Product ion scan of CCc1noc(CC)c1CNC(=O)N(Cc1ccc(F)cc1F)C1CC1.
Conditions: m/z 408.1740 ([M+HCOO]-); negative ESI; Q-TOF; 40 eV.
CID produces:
	134.0405(8) "C8H5FN-"
	149.0283(23) "C8H4FNO-"
	163.0319(3)
	177.0847(8)
	205.0780(100) "C11H10FN2O-"
	209.0286(5)
	257.0701(2)
